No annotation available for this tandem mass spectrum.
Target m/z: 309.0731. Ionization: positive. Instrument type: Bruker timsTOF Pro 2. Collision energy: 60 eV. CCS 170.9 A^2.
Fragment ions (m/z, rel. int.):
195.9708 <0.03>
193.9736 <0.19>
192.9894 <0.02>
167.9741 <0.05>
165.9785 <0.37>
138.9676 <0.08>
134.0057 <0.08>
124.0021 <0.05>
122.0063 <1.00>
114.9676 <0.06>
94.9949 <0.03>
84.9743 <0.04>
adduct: [M+H]+
neutral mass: 308.0653
precursor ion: C14H17N2O2S2+
fragments: 193.9736 C8H4NOS2+, 165.9785 C7H4NS2+
formula: C14H16N2O2S2
rdbe: 8
groups: amide, morpholine, thiophene, thiazole
name: 2-ethyl-4-[2-(thiophen-3-yl)-1,3-thiazole-4-carbonyl]morpholine
smiles: c1cscc1-c1nc(C(=O)N2CCOC(CC)C2)cs1
